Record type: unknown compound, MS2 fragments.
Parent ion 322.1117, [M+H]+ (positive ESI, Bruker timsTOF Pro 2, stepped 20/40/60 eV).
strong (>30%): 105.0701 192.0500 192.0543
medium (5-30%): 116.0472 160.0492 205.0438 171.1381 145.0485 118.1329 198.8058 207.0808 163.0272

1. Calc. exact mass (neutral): 321.1035
2. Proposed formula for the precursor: C16H20NO4S+
3. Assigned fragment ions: 105.0701 C8H9+
4. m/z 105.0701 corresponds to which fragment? C8H9+
5. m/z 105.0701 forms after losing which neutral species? C8H11NO4S
6. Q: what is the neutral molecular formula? C16H19NO4S
7. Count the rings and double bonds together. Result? 8
8. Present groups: methoxy, sulfonamide, benzene ring, pyrrolidine, furan
9. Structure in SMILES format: COc1ccccc1C1CCCN1S(=O)(=O)c1ccc(C)o1
